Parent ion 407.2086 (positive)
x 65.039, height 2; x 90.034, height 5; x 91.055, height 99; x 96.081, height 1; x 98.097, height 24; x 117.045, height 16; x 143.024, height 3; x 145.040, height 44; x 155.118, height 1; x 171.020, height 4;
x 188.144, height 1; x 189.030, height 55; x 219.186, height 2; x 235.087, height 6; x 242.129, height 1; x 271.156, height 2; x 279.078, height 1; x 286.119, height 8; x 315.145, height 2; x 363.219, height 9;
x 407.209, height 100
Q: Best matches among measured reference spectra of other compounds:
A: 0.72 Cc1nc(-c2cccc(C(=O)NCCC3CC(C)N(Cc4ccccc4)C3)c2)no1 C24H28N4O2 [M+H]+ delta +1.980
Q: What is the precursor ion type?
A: [M+H]+
Q: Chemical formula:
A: C23H26N4O3
Q: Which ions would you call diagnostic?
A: 91.055 = benzyl/tropylium
Q: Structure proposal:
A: CN(Cc1ccccc1)CC1CCN(C(=O)c2ccc3[nH]nc(C(=O)O)c3c2)CC1
Q: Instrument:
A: Bruker timsTOF Pro 2
Q: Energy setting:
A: 20/40/60 eV combined
Q: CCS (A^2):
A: 190.4
